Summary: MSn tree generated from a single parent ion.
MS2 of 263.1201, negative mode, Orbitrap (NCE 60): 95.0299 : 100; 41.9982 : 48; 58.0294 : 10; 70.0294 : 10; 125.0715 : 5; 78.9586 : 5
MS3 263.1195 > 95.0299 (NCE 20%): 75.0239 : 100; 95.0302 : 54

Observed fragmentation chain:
C14H16FN2O2- -(C8H12N2O2)-> C6H4F-
Adduct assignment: [M-H]-. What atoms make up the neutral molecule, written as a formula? C14H17FN2O2. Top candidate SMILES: CC(=O)N1CCC(NC(=O)c2ccc(F)cc2)CC1.
